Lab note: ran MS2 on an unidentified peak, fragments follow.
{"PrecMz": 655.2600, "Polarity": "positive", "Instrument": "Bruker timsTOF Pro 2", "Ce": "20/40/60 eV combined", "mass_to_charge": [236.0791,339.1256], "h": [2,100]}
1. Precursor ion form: [2M+Na]+
2. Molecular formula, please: C16H20N4OS
3. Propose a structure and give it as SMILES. O=C(NCCc1ccn(-c2ccccc2)n1)N1CCSCC1
